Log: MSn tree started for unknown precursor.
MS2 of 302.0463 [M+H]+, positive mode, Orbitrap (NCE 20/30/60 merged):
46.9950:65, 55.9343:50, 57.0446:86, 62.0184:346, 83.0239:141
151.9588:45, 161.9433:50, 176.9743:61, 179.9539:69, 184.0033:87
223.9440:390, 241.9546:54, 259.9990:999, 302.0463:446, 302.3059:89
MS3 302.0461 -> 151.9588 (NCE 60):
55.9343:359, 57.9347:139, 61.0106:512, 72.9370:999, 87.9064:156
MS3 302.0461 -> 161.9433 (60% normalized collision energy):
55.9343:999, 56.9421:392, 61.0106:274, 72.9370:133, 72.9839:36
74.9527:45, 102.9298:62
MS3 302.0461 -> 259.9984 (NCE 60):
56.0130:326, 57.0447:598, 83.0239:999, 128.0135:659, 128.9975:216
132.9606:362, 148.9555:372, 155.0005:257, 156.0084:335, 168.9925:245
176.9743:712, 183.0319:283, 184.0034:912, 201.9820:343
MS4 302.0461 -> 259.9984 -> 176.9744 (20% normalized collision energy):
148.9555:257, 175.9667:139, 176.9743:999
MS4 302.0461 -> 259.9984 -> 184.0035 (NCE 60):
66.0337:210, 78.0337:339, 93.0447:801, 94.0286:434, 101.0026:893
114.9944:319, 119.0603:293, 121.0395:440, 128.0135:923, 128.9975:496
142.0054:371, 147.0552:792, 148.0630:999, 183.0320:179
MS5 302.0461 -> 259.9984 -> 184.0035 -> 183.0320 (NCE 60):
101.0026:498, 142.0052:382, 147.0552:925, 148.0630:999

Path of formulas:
C12H14Cl2N3O2+ -(C3H6)-> C9H8Cl2N3O2+
So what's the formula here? C12H13Cl2N3O2
Can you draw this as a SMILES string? Cc1n[nH]c(=O)n1-c1cc(OC(C)C)c(Cl)cc1Cl
